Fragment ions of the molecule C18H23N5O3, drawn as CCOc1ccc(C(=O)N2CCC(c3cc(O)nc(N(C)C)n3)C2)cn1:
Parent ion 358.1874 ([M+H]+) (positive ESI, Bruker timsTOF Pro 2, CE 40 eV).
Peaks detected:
m/z 94.029=6;122.024=100;150.055=60
